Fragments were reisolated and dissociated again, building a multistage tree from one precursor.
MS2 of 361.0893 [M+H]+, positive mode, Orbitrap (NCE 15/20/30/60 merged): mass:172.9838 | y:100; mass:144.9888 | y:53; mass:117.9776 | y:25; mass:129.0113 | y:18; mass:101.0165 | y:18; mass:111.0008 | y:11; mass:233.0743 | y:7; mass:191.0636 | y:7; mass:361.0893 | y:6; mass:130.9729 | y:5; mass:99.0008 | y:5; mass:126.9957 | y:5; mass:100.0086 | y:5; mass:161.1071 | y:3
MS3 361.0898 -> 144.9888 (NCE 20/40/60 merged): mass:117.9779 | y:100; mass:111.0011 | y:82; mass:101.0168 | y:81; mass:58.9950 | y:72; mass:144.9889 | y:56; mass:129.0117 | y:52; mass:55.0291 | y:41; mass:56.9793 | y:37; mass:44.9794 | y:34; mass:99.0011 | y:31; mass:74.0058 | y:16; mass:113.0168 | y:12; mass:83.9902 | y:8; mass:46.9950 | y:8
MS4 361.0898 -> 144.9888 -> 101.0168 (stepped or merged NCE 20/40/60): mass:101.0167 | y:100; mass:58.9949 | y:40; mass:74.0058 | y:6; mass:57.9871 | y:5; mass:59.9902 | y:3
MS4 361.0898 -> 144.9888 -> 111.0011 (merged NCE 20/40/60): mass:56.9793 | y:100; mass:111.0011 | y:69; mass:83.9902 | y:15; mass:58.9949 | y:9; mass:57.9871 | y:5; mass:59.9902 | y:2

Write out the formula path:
C15H17N6OS2+ -(C11H12N4O)-> C4H5N2S2+ -(CS)-> C3H5N2S+
C15H17N6OS2+ -(C11H12N4O)-> C4H5N2S2+ -(H2S)-> C4H3N2S+
What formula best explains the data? C15H16N6OS2
Predicted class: Organoheterocyclic compounds > Azoles > Tetrazoles
Connectivity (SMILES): Cc1cc(C)c(-n2nnnc2SCC(=O)Nc2nccs2)c(C)c1
